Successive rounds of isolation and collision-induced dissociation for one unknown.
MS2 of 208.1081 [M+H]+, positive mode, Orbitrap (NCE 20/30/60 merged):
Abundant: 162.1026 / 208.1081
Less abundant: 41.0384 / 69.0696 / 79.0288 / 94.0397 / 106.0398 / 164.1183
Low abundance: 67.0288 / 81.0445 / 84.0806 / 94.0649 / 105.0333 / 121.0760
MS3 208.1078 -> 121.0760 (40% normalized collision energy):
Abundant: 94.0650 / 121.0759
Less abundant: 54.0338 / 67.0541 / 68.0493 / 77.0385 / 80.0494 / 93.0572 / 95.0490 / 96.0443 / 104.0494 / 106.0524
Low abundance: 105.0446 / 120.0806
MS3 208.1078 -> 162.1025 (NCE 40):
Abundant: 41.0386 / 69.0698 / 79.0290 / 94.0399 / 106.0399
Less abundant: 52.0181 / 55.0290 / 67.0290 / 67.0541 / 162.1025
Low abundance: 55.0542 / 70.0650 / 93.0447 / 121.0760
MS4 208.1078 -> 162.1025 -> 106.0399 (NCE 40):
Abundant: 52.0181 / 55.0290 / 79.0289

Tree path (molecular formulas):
C10H14N3O2+ -(CH2O2)-> C9H12N3+ -(C4H8)-> C5H4N3+
- Formula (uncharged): C10H13N3O2
- Tentative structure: O=C(O)c1ccnc(N2CCCCC2)n1
